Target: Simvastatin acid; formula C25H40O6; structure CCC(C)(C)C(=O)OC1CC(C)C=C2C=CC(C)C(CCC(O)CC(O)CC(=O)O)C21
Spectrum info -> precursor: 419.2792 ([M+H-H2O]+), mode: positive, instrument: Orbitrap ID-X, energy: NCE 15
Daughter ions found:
data <- data.frame(productMz = c(79.0538, 125.0593, 143.0703, 159.1167, 173.1324, 199.1481, 201.1637, 223.1481, 225.1638, 239.1795, 243.1743, 249.1634, 267.1743, 285.1851, 303.1958),
  rel = c(7, 8, 13, 7, 37, 100, 20, 7, 43, 13, 55, 12, 33, 68, 19))
